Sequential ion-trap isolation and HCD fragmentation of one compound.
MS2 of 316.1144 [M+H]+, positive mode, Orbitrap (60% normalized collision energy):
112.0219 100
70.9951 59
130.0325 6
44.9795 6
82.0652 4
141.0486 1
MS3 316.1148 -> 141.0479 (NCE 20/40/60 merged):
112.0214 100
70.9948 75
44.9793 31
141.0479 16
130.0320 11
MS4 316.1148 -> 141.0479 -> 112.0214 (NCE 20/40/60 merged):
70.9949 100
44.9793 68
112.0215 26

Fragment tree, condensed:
C13H22N3O2S2+ -(C7H13NO2S)-> C6H9N2S+ -(CH3N)-> C5H6NS+
1. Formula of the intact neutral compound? C13H21N3O2S2
2. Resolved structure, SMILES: Cc1nc(CN2CCC(NS(=O)(=O)C3CC3)CC2)cs1
